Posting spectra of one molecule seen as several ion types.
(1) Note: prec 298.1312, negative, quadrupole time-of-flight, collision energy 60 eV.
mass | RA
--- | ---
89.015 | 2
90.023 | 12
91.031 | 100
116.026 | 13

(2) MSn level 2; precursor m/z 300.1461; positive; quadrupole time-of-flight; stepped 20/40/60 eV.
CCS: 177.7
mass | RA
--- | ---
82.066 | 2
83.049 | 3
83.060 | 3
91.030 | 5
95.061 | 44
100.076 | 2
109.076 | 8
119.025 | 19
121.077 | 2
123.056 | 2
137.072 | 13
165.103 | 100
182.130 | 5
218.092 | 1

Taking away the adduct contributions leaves 299.1385 from 298.1312 as [M-H]-; 299.1388 from 300.1461 as [M+H]+.
formula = C15H17N5O2
fragments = from the [M+H]+ precursor, 165.103 C9H13N2O+; 137.072 C7H9N2O+; 119.025 C6H3N2O+; 109.076 C6H9N2+; 95.061 C5H7N2+
smiles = Cn1cc(C2OCCCC2NC(=O)c2c[nH]c(C#N)c2)cn1
